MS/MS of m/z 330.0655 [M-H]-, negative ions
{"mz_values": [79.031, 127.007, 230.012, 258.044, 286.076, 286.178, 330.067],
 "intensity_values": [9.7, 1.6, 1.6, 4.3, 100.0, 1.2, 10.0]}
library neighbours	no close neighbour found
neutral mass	331.0724
formula	C16H14ClN3O3
precursor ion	C16H13ClN3O3-
fragments	286.076 C15H13ClN3O-, 258.044 C13H9ClN3O-, 79.031 C4H3N2-
smiles	O=C(O)c1cnc(C(=O)NC2(c3ccccc3Cl)CCC2)cn1
instrument	Bruker timsTOF Pro 2
collision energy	stepped 20/40/60 eV
ccs	187.7
